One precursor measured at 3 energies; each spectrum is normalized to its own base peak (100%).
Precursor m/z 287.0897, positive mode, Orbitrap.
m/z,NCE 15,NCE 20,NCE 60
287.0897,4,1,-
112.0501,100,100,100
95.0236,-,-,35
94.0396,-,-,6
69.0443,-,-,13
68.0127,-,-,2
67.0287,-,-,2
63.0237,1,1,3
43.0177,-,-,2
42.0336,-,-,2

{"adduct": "[M+H]+", "fragments": "112.0501 C4H6N3O+, 95.0236 C4H3N2O+, 69.0443 C3H5N2+", "formula": "C9H11FN6O4", "smiles": "[N-]=[N+]=NC1(CO)OC(n2ccc(N)nc2=O)C(F)C1O", "name": "Azvudine"}
